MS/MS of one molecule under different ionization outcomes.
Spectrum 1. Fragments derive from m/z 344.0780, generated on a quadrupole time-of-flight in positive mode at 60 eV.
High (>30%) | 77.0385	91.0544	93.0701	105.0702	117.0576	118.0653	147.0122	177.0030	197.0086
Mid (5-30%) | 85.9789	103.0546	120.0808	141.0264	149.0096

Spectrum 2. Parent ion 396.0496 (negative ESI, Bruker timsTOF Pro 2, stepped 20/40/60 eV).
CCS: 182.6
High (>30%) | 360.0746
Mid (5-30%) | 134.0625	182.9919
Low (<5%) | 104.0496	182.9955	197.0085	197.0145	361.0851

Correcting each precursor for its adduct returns 361.0813 from 344.0780 as [M+H-H2O]+, 361.0802 from 396.0496 as [M+Cl]-.
{"formula": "C15H15ClF3N3O2", "fragments": "from the [M+H-H2O]+ precursor, 147.0122 C5H5ClFN2+; 118.0653 C8H8N+; 105.0702 C8H9+; 91.0544 C7H7+; 77.0385 C6H5+", "smiles": "Cc1c(Cl)c(C(F)(F)F)nn1CC(=O)NCc1ccccc1CO"}
